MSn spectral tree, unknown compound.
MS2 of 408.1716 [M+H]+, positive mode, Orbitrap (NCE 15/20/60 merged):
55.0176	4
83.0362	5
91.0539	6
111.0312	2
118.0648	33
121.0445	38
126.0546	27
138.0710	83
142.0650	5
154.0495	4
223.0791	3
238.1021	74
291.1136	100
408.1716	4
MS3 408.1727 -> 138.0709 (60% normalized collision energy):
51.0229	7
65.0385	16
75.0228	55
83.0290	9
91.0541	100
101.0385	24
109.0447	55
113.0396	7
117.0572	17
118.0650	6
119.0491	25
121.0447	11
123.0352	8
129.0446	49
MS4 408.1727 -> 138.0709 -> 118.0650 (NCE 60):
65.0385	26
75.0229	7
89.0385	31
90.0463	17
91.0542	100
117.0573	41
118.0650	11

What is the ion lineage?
C23H23FN3O3+ -(C15H14N2O3)-> C8H9FN+ -(FH)-> C8H8N+
Neutral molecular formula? C23H22FN3O3. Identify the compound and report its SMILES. COc1cc(CCC(=O)NCC(c2ccc(F)cc2)c2c[nH]c3ccccc23)on1.
